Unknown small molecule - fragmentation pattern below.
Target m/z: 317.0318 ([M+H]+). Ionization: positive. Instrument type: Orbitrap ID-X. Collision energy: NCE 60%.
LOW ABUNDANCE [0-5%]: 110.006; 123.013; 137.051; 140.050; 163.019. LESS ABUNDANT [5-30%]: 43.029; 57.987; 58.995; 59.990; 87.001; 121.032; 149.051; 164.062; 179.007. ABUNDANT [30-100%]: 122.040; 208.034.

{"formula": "C14H9FN4S2", "smiles": "Fc1ccc(-c2nnc3n2N=C(c2cccs2)CS3)cc1"}
